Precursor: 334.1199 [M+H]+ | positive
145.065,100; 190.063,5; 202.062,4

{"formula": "C19H15N3O3", "smiles": "Cc1c(CNC(=O)c2nc3ccccc3c(=O)[nH]2)oc2ccccc12", "instrument": "Bruker timsTOF Pro 2", "collision_energy": "20 eV", "ccs": "244.6"}
